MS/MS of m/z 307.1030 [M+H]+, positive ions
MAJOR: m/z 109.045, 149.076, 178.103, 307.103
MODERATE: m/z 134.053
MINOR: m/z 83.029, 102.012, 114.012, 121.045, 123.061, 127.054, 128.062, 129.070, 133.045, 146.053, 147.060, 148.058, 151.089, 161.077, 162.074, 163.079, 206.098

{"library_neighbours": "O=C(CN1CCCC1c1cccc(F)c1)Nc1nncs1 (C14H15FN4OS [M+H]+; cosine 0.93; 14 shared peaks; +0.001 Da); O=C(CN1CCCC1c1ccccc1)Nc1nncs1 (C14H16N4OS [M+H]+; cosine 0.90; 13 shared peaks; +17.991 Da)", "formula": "C14H15FN4OS", "smiles": "CC1c2ccc(F)cc2CCN1CC(=O)Nc1nncs1", "instrument": "Bruker timsTOF Pro 2", "collision_energy": "stepped 20/40/60 eV", "ccs": "168.9"}
